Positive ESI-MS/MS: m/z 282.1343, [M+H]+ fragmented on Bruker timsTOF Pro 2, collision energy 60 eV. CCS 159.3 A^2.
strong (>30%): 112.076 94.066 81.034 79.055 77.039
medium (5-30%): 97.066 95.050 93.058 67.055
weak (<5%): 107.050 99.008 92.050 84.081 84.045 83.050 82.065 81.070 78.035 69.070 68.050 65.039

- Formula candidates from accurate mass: C15H23NS2 (-0.6 ppm), C10H15F4N5 (+2.4 ppm), C14H19NO5 (+2.5 ppm), C7H17ClFN9 (-3.3 ppm), C8H20N5O4P (+6.2 ppm); 16 CHNOPSFCl formulas within 10 ppm
- Which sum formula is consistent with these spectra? C14H19NO5
- Which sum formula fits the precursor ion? C14H20NO5+
- For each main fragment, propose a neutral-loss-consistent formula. 112.076 C6H10NO+; 95.050 C6H7O+; 94.066 C6H8N+; 93.058 C6H7N+; 81.034 C5H5O+; 79.055 C6H7+; 77.039 C6H5+; 67.055 C5H7+
- Which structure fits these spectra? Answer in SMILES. C1(C(=O)O)CC2OCCC2N1C(=O)C1CC2CCC1O2
